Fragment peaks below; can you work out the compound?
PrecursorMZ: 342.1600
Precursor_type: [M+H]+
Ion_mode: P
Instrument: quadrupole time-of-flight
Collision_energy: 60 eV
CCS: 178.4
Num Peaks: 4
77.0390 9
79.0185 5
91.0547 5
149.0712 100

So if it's [M+H]+, the molecule itself is 342.1600 - 1.0073 = 341.1527 Da.
formula_candidates=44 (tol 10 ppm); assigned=C14H23N5O3S; error=+1.7 ppm; rdbe=6
Taking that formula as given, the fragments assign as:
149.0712 C8H9N2O+, loss of C6H15N3O2S
79.0185 C5H3O+, loss of C9H21N5O2S
Pretty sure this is CN(C)S(=O)(=O)N1CCN(C(=O)c2cc3n(n2)CCCC3)CC1 - formula checks out as C14H23N5O3S.
